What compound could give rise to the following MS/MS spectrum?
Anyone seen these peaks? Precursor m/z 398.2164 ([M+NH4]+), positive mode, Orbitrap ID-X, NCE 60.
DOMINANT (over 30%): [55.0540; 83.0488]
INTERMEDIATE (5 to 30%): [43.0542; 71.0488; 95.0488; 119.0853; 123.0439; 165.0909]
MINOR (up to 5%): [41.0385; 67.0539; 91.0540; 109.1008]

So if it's [M+NH4]+, the molecule itself is 398.2164 - 18.0338 = 380.1826 Da.
Exam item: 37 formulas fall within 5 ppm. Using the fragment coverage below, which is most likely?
C20H28O7 -2.4 ppm, 100%
C24H28O2S +4.1 ppm, 100%
C16H24N6O5 +4.6 ppm, 100%
C21H32O2S2 -4.7 ppm, 100%
Candidate C20H28O7 preferred (-2.4 ppm, RDBE 7); candidates such as C24H28O2S achieve the same coverage only with more heteroatom kinds.
Fragment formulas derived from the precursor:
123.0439 C7H7O2+, loss of C13H25NO5
95.0488 C6H7O+, loss of C14H25NO6
83.0488 C5H7O+, loss of C15H25NO6
71.0488 C4H7O+, loss of C16H25NO6
55.0540 C4H7+, loss of C16H25NO7
Substructure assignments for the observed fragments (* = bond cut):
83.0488 *C(=O)C(C)=CC
71.0488 *C(C)=CCO
55.0540 *C(C)=CC
To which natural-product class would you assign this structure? Terpenoids / Sesquiterpenoids / Germacrane sesquiterpenoids
The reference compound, CC=C(C)C(=O)OC1C=C(CO)C(=O)C(OC(=O)C(C)=CCO)C1C(C)C, has the formula C20H28O7.
Stereoisomers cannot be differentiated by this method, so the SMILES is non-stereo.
